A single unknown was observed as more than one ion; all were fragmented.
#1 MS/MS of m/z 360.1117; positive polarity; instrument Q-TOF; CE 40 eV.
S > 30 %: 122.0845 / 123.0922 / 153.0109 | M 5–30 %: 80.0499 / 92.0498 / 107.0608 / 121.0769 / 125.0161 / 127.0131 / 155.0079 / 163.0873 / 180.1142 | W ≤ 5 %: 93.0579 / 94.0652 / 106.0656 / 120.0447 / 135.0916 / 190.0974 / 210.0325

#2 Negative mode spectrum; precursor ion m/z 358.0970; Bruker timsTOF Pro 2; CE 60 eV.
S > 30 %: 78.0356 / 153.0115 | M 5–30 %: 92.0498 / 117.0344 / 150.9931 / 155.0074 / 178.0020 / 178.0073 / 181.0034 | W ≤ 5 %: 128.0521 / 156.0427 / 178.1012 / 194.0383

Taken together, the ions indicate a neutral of 359.1044 from 360.1117 as [M+H]+, 359.1043 from 358.0970 as [M-H]-.
Formula: C18H18ClN3O3
Fragments: from the [M-H]- precursor, 178.0073 C9H5ClNO-; 153.0115 C8H6ClO-; 117.0344 C8H5O-; 92.0498 C6H6N-; 78.0356 C5H4N-
Name: 2-[(5-chloro-2,3-dihydro-1-benzofuran-2-yl)formamido]-N-methyl-N-[(pyridin-4-yl)methyl]acetamide
Smiles: CN(Cc1ccncc1)C(=O)CNC(=O)C1Cc2cc(Cl)ccc2O1
